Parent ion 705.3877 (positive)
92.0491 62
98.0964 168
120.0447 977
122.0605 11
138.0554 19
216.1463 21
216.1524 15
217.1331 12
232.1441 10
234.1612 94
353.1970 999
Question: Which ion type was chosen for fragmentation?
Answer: [2M+H]+
Question: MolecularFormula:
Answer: C20H24N4O2
Question: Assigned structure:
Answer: C(=O)(c1cnccc1C)N1CCC(CCNC(=O)c2cnccc2C)C1
Question: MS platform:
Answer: Bruker timsTOF Pro 2
Question: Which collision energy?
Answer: 60 eV
Question: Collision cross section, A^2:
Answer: 252.6
